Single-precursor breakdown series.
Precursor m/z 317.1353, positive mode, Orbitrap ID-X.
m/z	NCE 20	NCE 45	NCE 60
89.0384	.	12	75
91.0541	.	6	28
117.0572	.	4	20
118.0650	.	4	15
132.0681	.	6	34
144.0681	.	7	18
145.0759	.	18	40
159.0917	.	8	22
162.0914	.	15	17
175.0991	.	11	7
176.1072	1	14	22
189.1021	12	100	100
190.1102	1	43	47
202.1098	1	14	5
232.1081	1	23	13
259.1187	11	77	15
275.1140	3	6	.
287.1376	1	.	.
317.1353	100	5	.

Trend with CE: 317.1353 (C14H17N6O3+) dominant early, 189.1021 (C11H13N2O+) dominant late.
adduct	[M+H]+
formula	C14H16N6O3
smiles	Nc1nonc1C(=O)NN=Cc1ccc(N2CCOCC2)cc1
